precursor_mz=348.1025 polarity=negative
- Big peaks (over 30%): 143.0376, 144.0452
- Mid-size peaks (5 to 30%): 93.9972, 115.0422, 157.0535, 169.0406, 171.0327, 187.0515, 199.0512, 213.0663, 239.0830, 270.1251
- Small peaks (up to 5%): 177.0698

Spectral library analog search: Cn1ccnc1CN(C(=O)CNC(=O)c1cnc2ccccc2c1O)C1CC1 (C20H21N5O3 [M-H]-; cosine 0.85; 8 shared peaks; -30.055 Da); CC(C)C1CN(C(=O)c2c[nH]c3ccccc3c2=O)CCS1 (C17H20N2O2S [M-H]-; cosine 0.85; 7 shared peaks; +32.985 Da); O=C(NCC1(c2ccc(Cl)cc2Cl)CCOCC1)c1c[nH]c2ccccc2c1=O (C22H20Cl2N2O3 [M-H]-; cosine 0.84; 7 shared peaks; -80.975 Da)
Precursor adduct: [M-H]-
Exact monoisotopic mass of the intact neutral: 349.1096
What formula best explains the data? C16H19N3O4S
Give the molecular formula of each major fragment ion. 270.1251 C15H16N3O2-; 239.0830 C14H11N2O2-; 213.0663 C12H9N2O2-; 199.0512 C11H7N2O2-; 187.0515 C10H7N2O2-; 171.0327 C10H5NO2-; 169.0406 C10H5N2O-; 144.0452 C9H6NO-
Proposed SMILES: N1(S(C)(=O)=O)CCCC1CNC(=O)c1c[nH]c2ccccc2c1=O
Which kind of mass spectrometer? Bruker timsTOF Pro 2
Collision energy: 60 eV
CCS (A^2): 178.3
